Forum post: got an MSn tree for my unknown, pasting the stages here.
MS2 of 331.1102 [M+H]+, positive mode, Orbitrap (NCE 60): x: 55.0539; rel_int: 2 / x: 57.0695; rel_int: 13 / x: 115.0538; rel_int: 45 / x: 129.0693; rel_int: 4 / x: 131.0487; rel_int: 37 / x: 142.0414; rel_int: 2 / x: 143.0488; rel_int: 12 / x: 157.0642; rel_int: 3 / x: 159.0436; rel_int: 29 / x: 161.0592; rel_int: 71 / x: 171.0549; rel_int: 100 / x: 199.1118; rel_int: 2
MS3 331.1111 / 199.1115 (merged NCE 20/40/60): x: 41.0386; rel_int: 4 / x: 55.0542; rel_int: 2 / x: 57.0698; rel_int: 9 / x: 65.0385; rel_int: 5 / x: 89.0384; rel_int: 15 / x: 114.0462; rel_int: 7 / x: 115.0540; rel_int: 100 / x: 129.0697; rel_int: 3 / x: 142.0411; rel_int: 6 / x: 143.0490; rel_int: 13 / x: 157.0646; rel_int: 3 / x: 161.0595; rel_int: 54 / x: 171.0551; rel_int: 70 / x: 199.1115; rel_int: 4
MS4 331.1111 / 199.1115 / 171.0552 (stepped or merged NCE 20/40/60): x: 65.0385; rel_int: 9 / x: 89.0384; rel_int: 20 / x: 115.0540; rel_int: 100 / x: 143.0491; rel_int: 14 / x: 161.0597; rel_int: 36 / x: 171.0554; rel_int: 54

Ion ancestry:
C17H19N2O3S+, minus C3H4N2O2S gives C14H15O+
Formula	C17H18N2O3S
Smiles	CCCCOc1ccc2cc(S(=O)(=O)n3cccn3)ccc2c1
